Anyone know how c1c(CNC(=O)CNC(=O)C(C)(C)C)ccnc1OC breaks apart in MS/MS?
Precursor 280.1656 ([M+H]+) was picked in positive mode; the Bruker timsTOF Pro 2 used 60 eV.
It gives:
<pre>
77.039 = 16
78.035 = 43
80.050 = 45
91.042 = 36
92.050 = 16
93.054 = 17
94.066 = 24
95.061 = 46
104.050 = 35
105.045 = 54
106.030 = 18
109.053 = 19
110.061 = 100
122.061 = 18
123.056 = 85
123.069 = 80
134.048 = 34
136.076 = 59
137.072 = 64
139.087 = 24
</pre>
CCS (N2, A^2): 164.6
